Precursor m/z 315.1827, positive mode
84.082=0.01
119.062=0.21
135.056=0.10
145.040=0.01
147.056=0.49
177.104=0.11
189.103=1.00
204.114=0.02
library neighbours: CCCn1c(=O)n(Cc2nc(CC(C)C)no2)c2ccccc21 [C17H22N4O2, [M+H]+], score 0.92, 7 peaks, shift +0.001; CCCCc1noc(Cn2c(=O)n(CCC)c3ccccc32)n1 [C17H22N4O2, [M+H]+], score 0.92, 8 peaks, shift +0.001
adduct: [M+H]+
formula: C17H22N4O2
rdbe: 9
smiles: CCCn1c(=O)n(Cc2nc(C(C)(C)C)no2)c2ccccc21
instrument: Bruker timsTOF Pro 2
collision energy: 40 eV
ccs: 177.0
